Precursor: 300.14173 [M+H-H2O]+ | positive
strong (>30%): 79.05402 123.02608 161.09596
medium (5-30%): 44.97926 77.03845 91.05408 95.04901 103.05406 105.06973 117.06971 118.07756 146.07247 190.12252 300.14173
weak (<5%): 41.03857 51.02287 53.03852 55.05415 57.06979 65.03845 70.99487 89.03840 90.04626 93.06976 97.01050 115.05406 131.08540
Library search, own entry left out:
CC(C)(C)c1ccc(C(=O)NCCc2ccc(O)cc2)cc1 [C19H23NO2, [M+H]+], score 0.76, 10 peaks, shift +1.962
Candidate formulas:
C12H22F3NO5 (0.0 ppm), C18H23NO2S (+0.2 ppm), C11H23N7S2 (-1.9 ppm), C13H18F3N5O (-4.2 ppm), C13H23F4NOS (+4.3 ppm); 17 CHNOPSFCl formulas within 5 ppm
Best-fit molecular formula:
C18H23NO2S
Marker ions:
77.03845 = phenyl, 57.06979 = butyl cation
Proposed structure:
c1(C(O)CCNC(=O)c2ccc(C(C)(C)C)cc2)cccs1
Instrument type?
Orbitrap ID-X, MSn scans merged into one pseudo-MS2
Collision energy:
merged NCE 15/20/40/60
